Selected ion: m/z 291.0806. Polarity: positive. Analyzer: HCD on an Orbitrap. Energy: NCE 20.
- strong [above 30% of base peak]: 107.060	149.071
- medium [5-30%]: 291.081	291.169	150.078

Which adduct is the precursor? [M+H]+
Identify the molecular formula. C14H14N2O3S
What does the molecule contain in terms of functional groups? amide, aniline nitrogen, sulfonamide, benzene ring
SMILES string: CC(=O)Nc1ccc(NS(=O)(=O)c2ccccc2)cc1
